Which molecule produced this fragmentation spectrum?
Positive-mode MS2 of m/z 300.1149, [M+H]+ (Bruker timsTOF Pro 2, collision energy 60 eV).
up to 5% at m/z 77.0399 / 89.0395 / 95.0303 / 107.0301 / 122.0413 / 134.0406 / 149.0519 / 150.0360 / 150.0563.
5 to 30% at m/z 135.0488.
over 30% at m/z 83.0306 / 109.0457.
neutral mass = 299.1070
precursor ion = C16H15FN3O2+
fragments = 109.0457 C7H6F+
diagnostic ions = 109.0457 = fluorobenzyl
formula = C16H14FN3O2
rdbe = 11
groups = benzene ring, aryl fluoride
smiles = Fc1ccccc1Cc1noc(-c2noc3c2CCCC3)n1
